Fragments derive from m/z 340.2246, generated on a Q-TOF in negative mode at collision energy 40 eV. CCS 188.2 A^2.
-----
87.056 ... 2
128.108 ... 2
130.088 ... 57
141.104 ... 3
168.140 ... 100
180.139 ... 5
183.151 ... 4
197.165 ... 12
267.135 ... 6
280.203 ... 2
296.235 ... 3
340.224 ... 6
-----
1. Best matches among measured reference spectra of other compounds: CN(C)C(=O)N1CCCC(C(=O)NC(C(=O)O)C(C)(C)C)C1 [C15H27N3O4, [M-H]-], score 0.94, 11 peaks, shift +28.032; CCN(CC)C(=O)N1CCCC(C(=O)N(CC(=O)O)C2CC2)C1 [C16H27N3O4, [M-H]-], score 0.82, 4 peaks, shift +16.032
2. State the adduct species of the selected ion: [M-H]-
3. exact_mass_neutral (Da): 341.2315
4. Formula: C17H31N3O4
5. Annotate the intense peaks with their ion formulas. 267.135 C13H19N2O4-; 197.165 C11H21N2O-; 180.139 C11H18NO-; 168.140 C10H18NO-; 130.088 C6H12NO2-
6. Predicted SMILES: CCN(CC)C(=O)N1CCCC(C(=O)NC(C(=O)O)C(C)(C)C)C1
7. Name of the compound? (2S)-2-{[1-(diethylcarbamoyl)piperidin-3-yl]formamido}-3,3-dimethylbutanoic acid
